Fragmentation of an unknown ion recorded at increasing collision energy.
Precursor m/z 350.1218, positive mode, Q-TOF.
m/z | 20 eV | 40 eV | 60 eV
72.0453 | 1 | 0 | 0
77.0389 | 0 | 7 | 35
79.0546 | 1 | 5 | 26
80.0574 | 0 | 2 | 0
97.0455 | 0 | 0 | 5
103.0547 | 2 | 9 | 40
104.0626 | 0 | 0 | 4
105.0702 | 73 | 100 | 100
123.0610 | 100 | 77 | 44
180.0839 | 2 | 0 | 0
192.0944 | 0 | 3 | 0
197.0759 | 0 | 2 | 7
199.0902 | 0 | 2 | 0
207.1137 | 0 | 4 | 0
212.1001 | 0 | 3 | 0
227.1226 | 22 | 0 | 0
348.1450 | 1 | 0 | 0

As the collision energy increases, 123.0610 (C8H8F+) gives way to 105.0702 (C8H9+) as the dominant ion.
1. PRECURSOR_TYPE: [M+H]+
2. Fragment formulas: 123.0610 C8H8F+; 105.0702 C8H9+; 103.0547 C8H7+; 79.0546 C6H7+; 77.0389 C6H5+
3. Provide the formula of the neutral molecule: C18H20FNO3S
4. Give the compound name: N-[(3-fluoro-4-methylphenyl)methyl]-2-[(3-methylphenyl)methanesulfonyl]acetamide
5. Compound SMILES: Cc1cccc(CS(=O)(=O)CC(=O)NCc2ccc(C)c(F)c2)c1
